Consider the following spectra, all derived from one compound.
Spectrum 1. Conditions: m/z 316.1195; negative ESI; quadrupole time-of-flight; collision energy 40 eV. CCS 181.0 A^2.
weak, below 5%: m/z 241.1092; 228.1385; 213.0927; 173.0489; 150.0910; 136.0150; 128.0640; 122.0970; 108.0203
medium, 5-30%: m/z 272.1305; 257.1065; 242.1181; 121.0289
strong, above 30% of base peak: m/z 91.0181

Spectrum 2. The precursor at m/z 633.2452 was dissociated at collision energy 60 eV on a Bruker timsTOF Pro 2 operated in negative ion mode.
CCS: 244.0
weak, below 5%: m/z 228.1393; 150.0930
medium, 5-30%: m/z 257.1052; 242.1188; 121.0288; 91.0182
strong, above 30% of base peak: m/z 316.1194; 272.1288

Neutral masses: 317.1268 from 316.1195 as [M-H]-, 317.1262 from 633.2452 as [2M-H]-.
Question: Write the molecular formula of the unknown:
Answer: C17H19NO5
Question: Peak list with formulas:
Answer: from the [M-H]- precursor, 272.1305 C16H18NO3-, 257.1065 C15H15NO3-, 242.1181 C15H16NO2-, 121.0289 C7H5O2-, 91.0181 C6H3O-
Question: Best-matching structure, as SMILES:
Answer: O=C(O)C1CCN(C(=O)c2cccc3c2OCO3)C2CCCC12
Question: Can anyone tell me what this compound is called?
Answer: 1-(1,3-dioxaindane-4-carbonyl)-octahydro-1H-cyclopenta[b]pyridine-4-carboxylic acid
